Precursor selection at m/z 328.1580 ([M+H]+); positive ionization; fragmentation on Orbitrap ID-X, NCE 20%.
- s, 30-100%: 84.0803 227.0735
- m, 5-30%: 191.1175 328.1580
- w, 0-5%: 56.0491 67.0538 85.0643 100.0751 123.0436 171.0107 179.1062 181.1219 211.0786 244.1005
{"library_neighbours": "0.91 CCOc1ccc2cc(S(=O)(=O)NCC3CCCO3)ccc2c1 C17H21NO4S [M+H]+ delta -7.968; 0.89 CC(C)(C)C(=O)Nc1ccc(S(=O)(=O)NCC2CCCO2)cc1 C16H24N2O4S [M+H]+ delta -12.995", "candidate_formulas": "C16H25NO4S (+0.9 ppm), C18H27Cl2N (-4.1 ppm), C12H24F2N3O3P (-4.9 ppm); 18 CHNOPSFCl formulas within 5 ppm", "formula": "C16H25NO4S", "fragments": "227.0735 C11H15O3S+; 171.0107 C7H7O3S+; 100.0751 C5H10NO+; 84.0803 C5H10N+; 67.0538 C5H7+; 56.0491 C3H6N+", "groups": "sulfonamide, benzene ring", "smiles": "CCCCOc1ccc(S(=O)(=O)NCC2CCCO2)cc1C"}
